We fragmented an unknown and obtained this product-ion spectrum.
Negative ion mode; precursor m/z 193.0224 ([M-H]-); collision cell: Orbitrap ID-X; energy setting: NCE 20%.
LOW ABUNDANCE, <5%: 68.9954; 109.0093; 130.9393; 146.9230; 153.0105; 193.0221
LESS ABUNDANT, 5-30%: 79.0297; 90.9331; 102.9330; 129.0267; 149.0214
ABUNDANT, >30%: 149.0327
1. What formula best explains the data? C6H5F3N2O2
2. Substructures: carboxylic acid, pyrazole, trifluoromethyl
3. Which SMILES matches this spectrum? Cn1ncc(C(=O)O)c1C(F)(F)F
